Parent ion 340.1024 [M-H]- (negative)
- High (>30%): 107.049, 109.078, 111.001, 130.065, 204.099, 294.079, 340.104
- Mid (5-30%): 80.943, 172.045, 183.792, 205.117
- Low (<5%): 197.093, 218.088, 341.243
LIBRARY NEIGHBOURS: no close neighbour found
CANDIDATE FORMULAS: C16H18ClF2N3O (-2.8 ppm), C13H21F2NO5S (-3.4 ppm), C15H19NO8 (-4.1 ppm), C9H20F4N3O4P (-9.0 ppm), C13H24FNO4S2 (-10.0 ppm); 66 CHNOPSFCl formulas within 10 ppm
FORMULA: C16H18ClF2N3O
SMILES: C(=O)(Cc1c(C)nn(C(F)F)c1C)NC(C)c1ccc(Cl)cc1
INSTRUMENT: Bruker timsTOF Pro 2
COLLISION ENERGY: stepped 20/40/60 eV
CCS: 201.1
